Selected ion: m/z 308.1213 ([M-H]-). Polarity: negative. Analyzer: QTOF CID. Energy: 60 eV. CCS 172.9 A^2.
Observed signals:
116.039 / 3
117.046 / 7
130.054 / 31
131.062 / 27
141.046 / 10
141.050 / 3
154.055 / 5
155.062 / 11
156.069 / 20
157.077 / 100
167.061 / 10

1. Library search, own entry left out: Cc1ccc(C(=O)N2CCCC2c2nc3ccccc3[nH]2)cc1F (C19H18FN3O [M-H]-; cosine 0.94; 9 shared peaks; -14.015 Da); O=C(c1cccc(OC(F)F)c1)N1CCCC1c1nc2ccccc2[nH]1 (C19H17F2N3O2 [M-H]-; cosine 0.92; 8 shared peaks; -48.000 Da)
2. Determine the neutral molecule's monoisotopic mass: 309.1277
3. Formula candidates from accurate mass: C18H16FN3O (+2.7 ppm), C11H24N3O3PS (+3.2 ppm), C13H22F2NO3P (-6.3 ppm), C9H20ClN7O3 (-9.8 ppm); 33 CHNOPSFCl formulas within 10 ppm
4. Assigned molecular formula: C18H16FN3O
5. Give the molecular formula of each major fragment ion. 157.077 C10H9N2-; 156.069 C10H8N2-; 141.046 C9H5N2-; 131.062 C8H7N2-; 130.054 C8H6N2-
6. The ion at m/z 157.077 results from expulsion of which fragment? C8H6FNO
7. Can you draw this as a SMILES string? O=C(c1cccc(F)c1)N1CCCC1c1nc2ccccc2[nH]1
